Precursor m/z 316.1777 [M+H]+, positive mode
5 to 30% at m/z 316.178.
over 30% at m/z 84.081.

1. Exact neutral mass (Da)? 315.1695
2. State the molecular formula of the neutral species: C16H21N5O2
3. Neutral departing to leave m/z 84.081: C11H12N4O2
4. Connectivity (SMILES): O=C(NCCOc1ccccc1)c1ncn(C2CCCNC2)n1
5. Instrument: Bruker timsTOF Pro 2
6. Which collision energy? stepped 20/40/60 eV
7. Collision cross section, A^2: 171.4
